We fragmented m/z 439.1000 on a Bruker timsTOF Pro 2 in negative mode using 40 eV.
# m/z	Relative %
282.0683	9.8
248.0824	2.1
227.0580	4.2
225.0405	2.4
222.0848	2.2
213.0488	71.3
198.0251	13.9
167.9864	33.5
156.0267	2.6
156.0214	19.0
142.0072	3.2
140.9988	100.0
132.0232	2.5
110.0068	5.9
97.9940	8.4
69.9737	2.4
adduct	[M-H]-
formula	C22H21ClN4O2S
fragments	213.0488 C12H9N2S-, 198.0251 C11H6N2S-, 167.9864 C7H3ClNO2-, 156.0214 C7H7ClNO-, 142.0072 C6H5ClNO-
groups	amide, methoxy, tertiary amine, benzene ring, imidazole, thiazole, aryl chloride
smiles	COc1ccc(Cl)cc1NC(=O)CN(C)Cc1c(-c2ccccc2)nc2sccn12
